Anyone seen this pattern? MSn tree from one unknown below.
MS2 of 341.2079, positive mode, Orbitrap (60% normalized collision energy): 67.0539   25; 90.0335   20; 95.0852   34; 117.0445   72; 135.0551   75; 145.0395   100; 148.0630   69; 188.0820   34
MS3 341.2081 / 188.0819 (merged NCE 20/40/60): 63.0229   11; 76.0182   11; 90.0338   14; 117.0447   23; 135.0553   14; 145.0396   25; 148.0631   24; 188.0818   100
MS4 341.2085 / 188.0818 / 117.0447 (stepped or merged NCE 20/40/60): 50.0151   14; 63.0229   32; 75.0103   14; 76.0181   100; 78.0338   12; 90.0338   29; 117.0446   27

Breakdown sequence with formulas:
C18H25N6O+, minus C8H15N3 gives C10H10N3O+, minus C3H5NO gives C7H5N2+
Question: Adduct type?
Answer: [M+H]+
Question: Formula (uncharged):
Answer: C18H24N6O
Question: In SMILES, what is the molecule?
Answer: CN1CCN(C(=O)c2cncc(-n3ccnn3)c2)C2(CCCCC2)C1
